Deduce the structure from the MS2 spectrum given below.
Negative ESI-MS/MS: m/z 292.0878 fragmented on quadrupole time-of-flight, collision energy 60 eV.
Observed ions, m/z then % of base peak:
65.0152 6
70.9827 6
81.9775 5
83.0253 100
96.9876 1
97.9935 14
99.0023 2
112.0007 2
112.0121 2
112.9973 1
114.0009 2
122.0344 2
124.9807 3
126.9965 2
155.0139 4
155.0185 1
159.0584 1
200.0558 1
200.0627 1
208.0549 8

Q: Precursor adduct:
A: [M-H]-
Q: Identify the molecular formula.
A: C12H15N5O2S
Q: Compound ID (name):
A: 2-acetamido-N-methyl-N-[(1-methyl-1H-pyrazol-4-yl)methyl]-1,3-thiazole-4-carboxamide
Q: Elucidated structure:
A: O=C(c1csc(NC(C)=O)n1)N(C)Cc1cnn(C)c1
